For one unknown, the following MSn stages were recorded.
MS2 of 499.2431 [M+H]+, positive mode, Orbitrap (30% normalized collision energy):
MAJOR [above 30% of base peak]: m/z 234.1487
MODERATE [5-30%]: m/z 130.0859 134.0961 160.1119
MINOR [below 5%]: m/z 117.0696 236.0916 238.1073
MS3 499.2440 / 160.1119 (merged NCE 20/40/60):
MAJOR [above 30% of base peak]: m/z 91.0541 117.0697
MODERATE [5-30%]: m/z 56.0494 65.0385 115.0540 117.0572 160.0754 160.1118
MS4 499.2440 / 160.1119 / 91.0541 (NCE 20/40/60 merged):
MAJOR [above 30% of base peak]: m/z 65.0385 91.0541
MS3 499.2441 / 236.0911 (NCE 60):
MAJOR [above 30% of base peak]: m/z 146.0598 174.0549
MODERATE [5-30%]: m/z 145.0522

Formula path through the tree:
C27H35N2O7+, minus C16H21NO7 gives C11H14N+, minus C4H7N gives C7H7+
C27H35N2O7+, minus C15H21NO3 gives C12H14NO4+
Formula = C27H34N2O7
Class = Organic acids and derivatives > Carboxylic acids and derivatives > Amino acids, peptides, and analogues
Name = Moexipril
Smiles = c1ccccc1CCC(NC(C)C(=O)N1Cc2cc(OC)c(OC)cc2CC1C(=O)O)C(=O)OCC
